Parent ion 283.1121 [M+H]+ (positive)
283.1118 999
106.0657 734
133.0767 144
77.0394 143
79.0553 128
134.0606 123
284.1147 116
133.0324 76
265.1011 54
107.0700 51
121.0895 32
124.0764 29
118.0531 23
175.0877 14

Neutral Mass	282.1038
Formula	C13H18N2O3S
Fragments	133.0767 C8H9N2+; 106.0657 C7H8N+; 77.0394 C6H5+
Smiles	CCc1ccnc(C(=O)NC2CCCS(=O)(=O)C2)c1
Instrument	Bruker timsTOF Pro 2
Collision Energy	20/40/60 eV combined
Ccs	166.3
